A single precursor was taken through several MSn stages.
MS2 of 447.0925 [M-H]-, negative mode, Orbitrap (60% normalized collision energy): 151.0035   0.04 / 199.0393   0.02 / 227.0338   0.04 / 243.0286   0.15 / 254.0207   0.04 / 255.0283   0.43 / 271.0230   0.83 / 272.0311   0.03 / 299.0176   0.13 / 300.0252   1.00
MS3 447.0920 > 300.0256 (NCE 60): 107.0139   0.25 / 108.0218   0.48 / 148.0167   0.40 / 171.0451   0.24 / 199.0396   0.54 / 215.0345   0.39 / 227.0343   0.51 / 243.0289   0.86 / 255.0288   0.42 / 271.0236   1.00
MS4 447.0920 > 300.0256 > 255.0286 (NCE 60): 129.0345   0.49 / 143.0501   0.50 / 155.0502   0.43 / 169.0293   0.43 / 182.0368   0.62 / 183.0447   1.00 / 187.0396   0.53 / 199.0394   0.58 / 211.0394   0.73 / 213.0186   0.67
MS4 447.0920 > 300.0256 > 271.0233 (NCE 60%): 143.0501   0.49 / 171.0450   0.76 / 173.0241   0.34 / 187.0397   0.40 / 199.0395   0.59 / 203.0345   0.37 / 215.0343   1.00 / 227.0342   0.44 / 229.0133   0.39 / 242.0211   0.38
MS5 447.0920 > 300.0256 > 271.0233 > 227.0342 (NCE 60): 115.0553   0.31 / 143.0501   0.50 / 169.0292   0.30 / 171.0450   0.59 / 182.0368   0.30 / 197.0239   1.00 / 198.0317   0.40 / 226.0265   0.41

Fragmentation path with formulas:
C21H19O11- -(C6H11O4)-> C15H8O7- -(CHO2)-> C14H7O5-
C21H19O11- -(C6H11O4)-> C15H8O7- -(CHO)-> C14H7O6- -(CO2)-> C13H7O4-
Q: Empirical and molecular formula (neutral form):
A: C21H20O11
Q: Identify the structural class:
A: Flavonoids / Flavonoid glycosides
Q: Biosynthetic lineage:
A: Shikimates and Phenylpropanoids > Flavonoids
Q: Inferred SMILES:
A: COc1c(-c2ccc(O)c(OC3OCC(O)C(O)C3O)c2)oc2cc(O)cc(O)c2c1=O
Q: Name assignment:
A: Quercetin 3-methyl ether 3'-xyloside
Q: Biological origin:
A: Nymphaea alba, Dacrycarpus dacrydioides
